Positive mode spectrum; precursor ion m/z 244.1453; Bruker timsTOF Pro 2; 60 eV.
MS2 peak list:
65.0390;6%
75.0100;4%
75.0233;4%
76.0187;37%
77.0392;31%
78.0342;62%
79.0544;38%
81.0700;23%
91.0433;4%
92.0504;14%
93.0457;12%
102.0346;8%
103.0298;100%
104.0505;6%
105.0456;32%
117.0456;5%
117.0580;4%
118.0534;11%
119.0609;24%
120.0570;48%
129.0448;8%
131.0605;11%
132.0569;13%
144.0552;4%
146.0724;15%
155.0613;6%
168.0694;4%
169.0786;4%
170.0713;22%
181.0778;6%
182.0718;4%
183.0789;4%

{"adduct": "[M+H]+", "fragments": "120.0570 C6H6N3+, 103.0298 C6H3N2+, 79.0544 C6H7+, 78.0342 C5H4N+, 76.0187 C5H2N+", "formula": "C14H17N3O", "smiles": "N#Cc1cccnc1N1CCOC2(CCCC2)C1", "name": "2-{6-oxa-9-azaspiro[4.5]decan-9-yl}pyridine-3-carbonitrile"}
